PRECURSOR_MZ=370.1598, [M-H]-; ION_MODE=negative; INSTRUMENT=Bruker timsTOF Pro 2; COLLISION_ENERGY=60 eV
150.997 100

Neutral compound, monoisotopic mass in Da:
371.1667
Formula:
C20H25N3O2S
MS2 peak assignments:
150.997 C6H3N2OS-
What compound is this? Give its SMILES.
Cc1cccc(C2CCCCCN2C(=O)Nc2nc3c(s2)COCC3)c1
